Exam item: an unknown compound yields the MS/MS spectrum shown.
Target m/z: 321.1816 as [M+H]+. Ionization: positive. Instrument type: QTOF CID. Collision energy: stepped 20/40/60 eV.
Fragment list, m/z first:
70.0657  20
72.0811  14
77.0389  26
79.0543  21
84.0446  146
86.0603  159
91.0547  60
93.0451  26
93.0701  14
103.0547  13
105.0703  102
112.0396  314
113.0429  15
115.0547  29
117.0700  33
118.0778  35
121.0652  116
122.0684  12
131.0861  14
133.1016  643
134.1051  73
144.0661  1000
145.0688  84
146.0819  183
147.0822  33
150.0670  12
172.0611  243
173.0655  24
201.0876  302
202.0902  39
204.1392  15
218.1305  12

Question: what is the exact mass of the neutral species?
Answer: 320.1736
Question: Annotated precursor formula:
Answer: C17H25N2O4+
Question: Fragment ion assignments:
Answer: 144.0661 C6H10NO3+, 133.1016 C10H13+, 112.0396 C5H6NO2+
Question: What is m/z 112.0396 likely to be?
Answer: C5H6NO2+
Question: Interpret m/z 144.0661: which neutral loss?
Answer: C11H15NO
Question: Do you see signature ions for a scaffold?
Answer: 91.0547 = benzyl/tropylium
Question: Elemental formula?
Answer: C17H24N2O4
Question: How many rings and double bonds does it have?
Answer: 7
Question: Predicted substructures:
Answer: ester, methoxy, urea, benzene ring, morpholine
Question: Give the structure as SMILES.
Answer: COC(=O)C1CN(C(=O)NCc2c(C)cc(C)cc2C)CCO1
Question: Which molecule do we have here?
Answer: methyl 4-{[(2,4,6-trimethylphenyl)methyl]carbamoyl}morpholine-2-carboxylate
